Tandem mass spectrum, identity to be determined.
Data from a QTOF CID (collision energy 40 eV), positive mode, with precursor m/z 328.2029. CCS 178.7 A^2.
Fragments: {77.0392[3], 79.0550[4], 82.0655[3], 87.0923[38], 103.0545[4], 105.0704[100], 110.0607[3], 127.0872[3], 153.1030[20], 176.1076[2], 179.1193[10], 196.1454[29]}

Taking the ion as [M+H]+, the neutral mass is 328.2029 - 1.0073 = 327.1956 Da.
Candidates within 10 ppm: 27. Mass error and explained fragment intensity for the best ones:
C16H26FN3O3 -0.6 ppm, 100%
C19H25N3O2 +2.9 ppm, 100%
C16H29N3O2S -7.4 ppm, 100%
Result: C19H25N3O2 (+2.9 ppm, RDBE 9). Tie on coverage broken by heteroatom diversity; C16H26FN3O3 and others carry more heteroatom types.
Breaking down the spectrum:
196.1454 C10H18N3O+, loss of C9H8O
179.1193 C10H15N2O+, loss of C9H11NO
153.1030 C8H13N2O+, loss of C11H13NO
110.0607 C6H8NO+, loss of C13H18N2O
105.0704 C8H9+, loss of C11H17N3O2
103.0545 C8H7+, loss of C11H19N3O2
87.0923 C4H11N2+, loss of C15H15NO2
79.0550 C6H7+, loss of C13H19N3O2
77.0392 C6H5+, loss of C13H21N3O2; phenyl
Which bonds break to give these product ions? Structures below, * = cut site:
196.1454 *N1CCN(C(=O)CC(C)(C)C#N)CC1
179.1193 *CCN(CC*)C(=O)CC(C)(C)C#N
110.0607 *C(=O)CC(C)(C)C#N
105.0704 *Cc1ccc(C)cc1
Structure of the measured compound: 2,2-dimethyl-4-{4-[2-(4-methylphenyl)acetyl]piperazin-1-yl}-4-oxobutanenitrile, C19H25N3O2, O=C(CC(C)(C)C#N)N1CCN(C(=O)Cc2ccc(C)cc2)CC1.
